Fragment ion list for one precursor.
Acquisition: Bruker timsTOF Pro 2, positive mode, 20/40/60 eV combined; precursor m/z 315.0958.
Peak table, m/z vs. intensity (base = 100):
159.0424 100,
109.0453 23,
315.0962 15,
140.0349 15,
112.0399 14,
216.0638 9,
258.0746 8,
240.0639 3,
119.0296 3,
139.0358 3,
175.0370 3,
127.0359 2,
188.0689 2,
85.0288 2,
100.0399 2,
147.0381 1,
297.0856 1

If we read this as [M+H]+, the neutral should be 315.0958 - 1.0073 = 314.0885 Da.
Exam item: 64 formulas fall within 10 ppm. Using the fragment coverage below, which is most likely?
C9H11FN8O4 -0.7 ppm, 100%
C11H14F4N2O4 -1.4 ppm, 97%
C14H13F3N2O3 +2.2 ppm, 100%
C14H16F2N2O2S -4.9 ppm, 100%
C10H20FN2O4PS +6.3 ppm, 98%
No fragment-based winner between C14H13F3N2O3 and C9H11FN8O4; C14H13F3N2O3 is assigned (+2.2 ppm, RDBE 8).
MS2 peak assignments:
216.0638 C10H9F3NO+, loss of C4H5NO2
159.0424 C8H6F3+, loss of C6H8N2O3
140.0349 C6H6NO3+, loss of C8H8F3N
109.0453 C7H6F+, loss of C7H8F2N2O3
Fragment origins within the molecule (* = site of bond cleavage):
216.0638 *CC(=O)NCc1ccc(C(F)(F)F)cc1
159.0424 *Cc1ccc(C(F)(F)F)cc1
140.0349 *C(=O)COc1cc(C)on1
Thus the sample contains 2-[(5-methyl-1,2-oxazol-3-yl)oxy]-N-{[4-(trifluoromethyl)phenyl]methyl}acetamide (C14H13F3N2O3), drawn as FC(F)(F)c1ccc(CNC(=O)COc2cc(C)on2)cc1.
